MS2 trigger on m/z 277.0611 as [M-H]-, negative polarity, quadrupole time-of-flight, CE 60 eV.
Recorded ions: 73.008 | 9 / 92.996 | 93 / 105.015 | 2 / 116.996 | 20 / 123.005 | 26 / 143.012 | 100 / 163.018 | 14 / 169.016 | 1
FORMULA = C11H10F4N2O2
SMILES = CC(NC(=O)c1cc(F)cc(C(F)(F)F)c1)C(N)=O
